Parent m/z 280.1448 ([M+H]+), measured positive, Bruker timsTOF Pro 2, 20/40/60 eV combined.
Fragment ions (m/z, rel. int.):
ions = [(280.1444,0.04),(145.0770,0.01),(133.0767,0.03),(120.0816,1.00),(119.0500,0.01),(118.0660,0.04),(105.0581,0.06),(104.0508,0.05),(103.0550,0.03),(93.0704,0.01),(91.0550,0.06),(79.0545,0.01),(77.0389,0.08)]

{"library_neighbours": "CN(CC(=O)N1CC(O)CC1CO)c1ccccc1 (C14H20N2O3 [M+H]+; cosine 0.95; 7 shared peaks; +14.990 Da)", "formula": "C17H17N3O", "fragments": "120.0816 C8H10N+; 105.0581 C7H7N+; 104.0508 C7H6N+; 91.0550 C7H7+; 77.0389 C6H5+", "diagnostic_ions": "77.0389 = phenyl", "smiles": "Cc1ccc(-c2nnc(CN(C)c3ccccc3)o2)cc1"}
